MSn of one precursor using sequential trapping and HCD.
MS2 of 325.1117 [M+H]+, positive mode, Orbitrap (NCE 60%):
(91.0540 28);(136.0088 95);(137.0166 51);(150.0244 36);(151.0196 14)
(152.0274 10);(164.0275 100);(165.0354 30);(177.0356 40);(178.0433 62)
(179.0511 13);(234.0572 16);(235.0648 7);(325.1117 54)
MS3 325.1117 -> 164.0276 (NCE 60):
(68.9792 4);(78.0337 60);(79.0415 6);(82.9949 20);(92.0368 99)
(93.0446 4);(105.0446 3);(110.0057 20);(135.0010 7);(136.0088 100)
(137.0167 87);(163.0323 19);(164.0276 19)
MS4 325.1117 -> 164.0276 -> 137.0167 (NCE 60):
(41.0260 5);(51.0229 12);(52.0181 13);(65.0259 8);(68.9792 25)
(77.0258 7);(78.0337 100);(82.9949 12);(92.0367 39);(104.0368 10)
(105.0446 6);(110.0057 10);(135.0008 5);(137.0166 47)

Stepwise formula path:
C17H17N4OS+ -(C10H11NO)-> C7H6N3S+ -(CHN)-> C6H5N2S+
{"formula": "C17H16N4OS", "smiles": "O=C1CN(c2nc3cnccc3s2)CCN1Cc1ccccc1"}
